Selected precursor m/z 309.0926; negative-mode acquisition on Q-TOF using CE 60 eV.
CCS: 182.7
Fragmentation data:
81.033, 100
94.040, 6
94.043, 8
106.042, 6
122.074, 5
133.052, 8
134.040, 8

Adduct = [M-H]-
Neutral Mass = 310.0997
Precursor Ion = C14H15ClFN4O-
Fragments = 134.040 C8H5FN-; 133.052 C6H5N4-; 81.033 C5H5O-
Formula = C14H16ClFN4O
Rdbe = 8
Groups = methoxy; tertiary amine; benzene ring; pyrrolidine; aryl fluoride; aryl chloride
Smiles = COC1CC(c2ncn[nH]2)N(Cc2cc(F)ccc2Cl)C1
